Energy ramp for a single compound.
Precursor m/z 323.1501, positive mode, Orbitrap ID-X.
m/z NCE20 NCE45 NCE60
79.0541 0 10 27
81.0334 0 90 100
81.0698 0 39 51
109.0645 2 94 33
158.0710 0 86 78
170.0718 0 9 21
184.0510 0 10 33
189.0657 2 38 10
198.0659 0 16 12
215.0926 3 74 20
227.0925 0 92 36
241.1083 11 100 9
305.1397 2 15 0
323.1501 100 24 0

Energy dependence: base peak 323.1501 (C18H19N4O2+) at low CE -> 81.0334 (C5H5O+) at high CE.
How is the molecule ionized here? [M+H]+. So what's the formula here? C18H18N4O2. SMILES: CC(Cc1ccco1)N1CC(O)=C(c2nc3ccccc3[nH]2)C1=N.
